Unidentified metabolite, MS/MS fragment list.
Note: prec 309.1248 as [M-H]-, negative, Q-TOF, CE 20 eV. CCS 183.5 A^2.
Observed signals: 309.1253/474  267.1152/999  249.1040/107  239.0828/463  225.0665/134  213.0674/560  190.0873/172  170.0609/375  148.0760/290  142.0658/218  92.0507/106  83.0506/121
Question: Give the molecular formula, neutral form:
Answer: C18H18N2O3
Question: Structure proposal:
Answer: c1c(C(=O)NC2CC23CC(O)C3)ccc(=O)n1-c1ccccc1
